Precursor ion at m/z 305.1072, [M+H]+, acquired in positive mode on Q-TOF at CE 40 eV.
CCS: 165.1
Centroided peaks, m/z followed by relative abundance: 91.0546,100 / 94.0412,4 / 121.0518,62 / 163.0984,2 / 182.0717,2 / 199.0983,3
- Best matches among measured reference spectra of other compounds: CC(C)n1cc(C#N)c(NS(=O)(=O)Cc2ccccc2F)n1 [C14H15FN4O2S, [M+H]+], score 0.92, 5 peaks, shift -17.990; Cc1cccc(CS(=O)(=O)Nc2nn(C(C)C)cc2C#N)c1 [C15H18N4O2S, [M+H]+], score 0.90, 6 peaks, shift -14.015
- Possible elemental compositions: C9H19F2N2O5P (-0.1 ppm), C14H16N4O2S (+1.7 ppm), C9H20O11 (-2.1 ppm), C11H14F2N4O4 (+5.3 ppm), C7H19ClFN6O2P (+6.4 ppm); 51 CHNOPSFCl formulas within 10 ppm
- What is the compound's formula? C14H16N4O2S
- Output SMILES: CC(C)n1cc(C#N)c(NS(=O)(=O)Cc2ccccc2)n1
- State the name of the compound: N-[4-cyano-1-(propan-2-yl)-1H-pyrazol-3-yl]-1-phenylmethanesulfonamide
